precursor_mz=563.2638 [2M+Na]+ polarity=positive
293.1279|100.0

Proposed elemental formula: C16H18N2O2
Precursor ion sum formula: C32H36N4NaO4+
MS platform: Bruker timsTOF Pro 2
CE: 40 eV
Collision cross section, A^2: 235.3
